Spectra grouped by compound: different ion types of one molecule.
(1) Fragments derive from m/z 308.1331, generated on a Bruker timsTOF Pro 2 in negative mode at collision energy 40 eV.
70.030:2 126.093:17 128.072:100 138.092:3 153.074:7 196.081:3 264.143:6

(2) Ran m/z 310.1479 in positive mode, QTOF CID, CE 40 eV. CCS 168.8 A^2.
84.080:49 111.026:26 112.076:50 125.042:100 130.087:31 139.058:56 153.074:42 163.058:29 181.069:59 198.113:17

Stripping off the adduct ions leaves 309.1404 from 308.1331 as [M-H]-, 309.1406 from 310.1479 as [M+H]+.
1. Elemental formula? C16H23NO3S
2. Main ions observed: from the [M+H]+ precursor, 181.069 C10H13OS+, 139.058 C8H11S+, 125.042 C7H9S+, 112.076 C6H10NO+, 84.080 C5H10N+
3. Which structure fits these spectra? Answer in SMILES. C1CCN(C(=O)CCCc2cc(C)sc2C)CC1C(=O)O
4. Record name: 1-[4-(2,5-dimethylthiophen-3-yl)butanoyl]piperidine-3-carboxylic acid
